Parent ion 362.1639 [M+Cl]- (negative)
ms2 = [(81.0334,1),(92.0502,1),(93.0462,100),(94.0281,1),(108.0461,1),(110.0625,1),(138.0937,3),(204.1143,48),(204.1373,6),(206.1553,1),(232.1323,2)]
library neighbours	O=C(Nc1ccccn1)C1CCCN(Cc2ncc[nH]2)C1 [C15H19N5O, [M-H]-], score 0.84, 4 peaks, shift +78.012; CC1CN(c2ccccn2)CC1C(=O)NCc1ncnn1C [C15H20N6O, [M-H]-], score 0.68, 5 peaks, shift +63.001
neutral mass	327.1947
candidate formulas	C19H25N3O2 (-0.5 ppm), C13H31Cl2N5 (-3.5 ppm), C9H26FN9OS (-6.1 ppm); 26 CHNOPSFCl formulas within 10 ppm
formula	C19H25N3O2
precursor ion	C19H25ClN3O2-
fragments	204.1143 C11H14N3O-; 138.0937 C8H12NO-; 93.0462 C5H5N2-
smiles	O=C(Nc1ccncc1)C1CCN(C(=O)C2C3CCCCC32)CC1
instrument	Bruker timsTOF Pro 2
collision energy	60 eV
ccs	278.0
